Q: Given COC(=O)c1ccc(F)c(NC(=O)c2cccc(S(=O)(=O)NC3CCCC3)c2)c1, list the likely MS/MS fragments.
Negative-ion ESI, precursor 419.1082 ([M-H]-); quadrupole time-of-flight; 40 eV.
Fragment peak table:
Mz = 63.9625 relInt = 13 assignment = O2S-
Mz = 176.0367 relInt = 19
Mz = 239.0597 relInt = 15
Mz = 252.0669 relInt = 24 assignment = C15H10NO3-
Mz = 267.0785 relInt = 70
Mz = 268.0624 relInt = 8
Mz = 271.0305 relInt = 20
Mz = 299.0269 relInt = 97
Mz = 331.0401 relInt = 15 assignment = C15H11N2O5S-
Mz = 333.1258 relInt = 38
Mz = 335.1405 relInt = 94
Mz = 399.1031 relInt = 100 assignment = C20H19N2O5S-
